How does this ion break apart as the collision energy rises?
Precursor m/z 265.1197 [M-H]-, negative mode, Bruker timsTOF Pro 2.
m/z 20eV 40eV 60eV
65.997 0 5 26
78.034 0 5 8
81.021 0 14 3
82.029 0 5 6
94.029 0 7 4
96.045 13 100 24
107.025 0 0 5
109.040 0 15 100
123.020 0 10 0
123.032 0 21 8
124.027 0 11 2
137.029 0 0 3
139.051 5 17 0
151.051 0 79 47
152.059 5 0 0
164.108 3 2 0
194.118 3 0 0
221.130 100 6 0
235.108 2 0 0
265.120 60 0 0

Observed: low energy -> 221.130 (C12H17N2O2-) base peak; high energy -> 109.040 (C5H5N2O-) base peak.
{"formula": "C13H18N2O4", "smiles": "CC1CN(C(=O)c2c(C)noc2C)CC1(C)C(=O)O"}
